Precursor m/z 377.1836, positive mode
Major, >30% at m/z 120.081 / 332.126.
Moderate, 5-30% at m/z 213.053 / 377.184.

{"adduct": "[M+H]+", "formula": "C21H23F3N2O", "smiles": "CN(C)C(CNC(=O)C1CC1c1ccc(C(F)(F)F)cc1)c1ccccc1", "instrument": "Bruker timsTOF Pro 2", "collision_energy": "20 eV", "ccs": "197.9"}
